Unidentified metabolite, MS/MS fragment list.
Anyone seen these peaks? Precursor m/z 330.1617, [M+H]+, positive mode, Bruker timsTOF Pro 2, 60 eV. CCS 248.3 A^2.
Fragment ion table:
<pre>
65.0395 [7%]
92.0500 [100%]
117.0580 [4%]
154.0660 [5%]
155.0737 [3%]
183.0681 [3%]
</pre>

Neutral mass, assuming [M+H]+: 330.1617 - 1.0073 = 329.1544 Da.
39 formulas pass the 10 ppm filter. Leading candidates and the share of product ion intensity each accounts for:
C19H24NO2P -0.1 ppm, 100%
C20H24ClNO -0.7 ppm, 100%
C18H20FN3O2 +1.4 ppm, 100%
C21H19N3O +4.9 ppm, 100%
C14H16FN9 +9.6 ppm, 100%
Same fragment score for C18H20FN3O2 and C21H19N3O; reported formula C18H20FN3O2 (error +1.4 ppm, RDBE 10).
Fragment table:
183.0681 C12H9NO+, loss of C6H12FN2O
117.0580 C5H8FNO+, loss of C13H13N2O
ID: NC(=O)C1CC(F)CN1Cc1ccc(OCc2ccccn2)cc1  FORMULA: C18H20FN3O2
Can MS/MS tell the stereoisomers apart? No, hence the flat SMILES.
